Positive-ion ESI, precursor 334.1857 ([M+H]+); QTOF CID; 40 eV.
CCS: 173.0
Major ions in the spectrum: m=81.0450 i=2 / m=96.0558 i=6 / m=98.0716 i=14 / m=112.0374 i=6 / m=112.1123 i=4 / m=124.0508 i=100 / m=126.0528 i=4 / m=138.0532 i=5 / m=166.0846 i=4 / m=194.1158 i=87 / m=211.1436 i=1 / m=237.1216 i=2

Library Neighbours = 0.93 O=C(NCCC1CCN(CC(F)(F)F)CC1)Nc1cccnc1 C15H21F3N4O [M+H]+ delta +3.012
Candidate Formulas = C14H22F3N5O (+2.3 ppm), C8H25ClFN9O2 (-5.9 ppm), C13H26F3NO5 (+6.4 ppm), C13H24FN5O4 (-8.4 ppm), C14H28N3O4P (-10.0 ppm); 24 CHNOPSFCl formulas within 10 ppm
Formula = C14H22F3N5O
Fragments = 194.1158 C9H15F3N+, 166.0846 C7H11F3N+, 138.0532 C5H7F3N+, 124.0508 C5H6N3O+, 112.1123 C7H14N+, 112.0374 C3H5F3N+, 98.0716 C4H8N3+, 96.0558 C4H6N3+
Smiles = Cn1ccc(NC(=O)NCCC2CCN(CC(F)(F)F)CC2)n1
